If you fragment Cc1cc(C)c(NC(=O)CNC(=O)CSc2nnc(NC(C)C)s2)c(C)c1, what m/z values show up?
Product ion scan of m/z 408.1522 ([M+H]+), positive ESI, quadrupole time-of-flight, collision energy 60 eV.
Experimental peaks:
mz | Intensity (%)
:-: | :-:
70.0400 | 25
98.0350 | 100
102.0373 | 64
112.0873 | 25
119.0855 | 10
134.0967 | 9
136.1125 | 23
140.0824 | 55
148.1126 | 14
173.9798 | 12
174.0159 | 12
216.0265 | 25
